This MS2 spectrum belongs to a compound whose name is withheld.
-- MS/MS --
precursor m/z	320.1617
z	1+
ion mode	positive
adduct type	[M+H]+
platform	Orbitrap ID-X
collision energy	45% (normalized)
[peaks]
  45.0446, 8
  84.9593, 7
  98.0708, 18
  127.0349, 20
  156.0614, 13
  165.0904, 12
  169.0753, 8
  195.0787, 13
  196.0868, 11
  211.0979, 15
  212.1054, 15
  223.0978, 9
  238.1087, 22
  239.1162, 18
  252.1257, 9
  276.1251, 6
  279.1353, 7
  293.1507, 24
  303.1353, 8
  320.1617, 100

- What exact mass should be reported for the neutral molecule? 319.1545
- What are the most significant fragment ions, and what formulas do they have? 303.1353 C17H15N6+, 223.0978 C13H11N4+, 211.0979 C12H11N4+, 98.0708 C4H8N3+
- Which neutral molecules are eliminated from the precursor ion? H3N (ammonia) to 303.1353
- Neutral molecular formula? C17H17N7
- Structural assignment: Cc1cc(N)n(-c2ncnc3c2cnn3-c2cccc(C)c2C)n1
